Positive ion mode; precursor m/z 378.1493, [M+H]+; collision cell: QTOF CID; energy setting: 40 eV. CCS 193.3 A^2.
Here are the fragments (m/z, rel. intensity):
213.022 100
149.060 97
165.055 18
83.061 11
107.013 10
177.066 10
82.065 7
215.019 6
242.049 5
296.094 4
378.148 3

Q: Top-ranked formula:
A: C18H23N3O4S
Q: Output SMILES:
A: S(=O)(=O)(c1ccc2c(c1)OCCCO2)N1CCC(n2cncc2C)CC1
